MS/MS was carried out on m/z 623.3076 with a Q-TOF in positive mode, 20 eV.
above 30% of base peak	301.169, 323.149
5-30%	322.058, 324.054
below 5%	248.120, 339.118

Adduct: [2M+Na]+
Formula: C16H20N4O2
Fragments: 323.149 C16H20N4NaO2+
Rdbe: 9
Smiles: O=C(OC1CCC1)N1CCC(c2nnc3ccccn23)CC1
